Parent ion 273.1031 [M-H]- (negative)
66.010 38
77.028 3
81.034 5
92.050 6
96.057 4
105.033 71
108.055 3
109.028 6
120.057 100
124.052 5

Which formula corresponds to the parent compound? C10H18N4O3S. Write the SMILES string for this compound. CCc1nnc(S(=O)(=O)CC(=O)N(CC)CC)[nH]1. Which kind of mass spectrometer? Bruker timsTOF Pro 2. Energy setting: 60 eV. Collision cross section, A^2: 160.4.
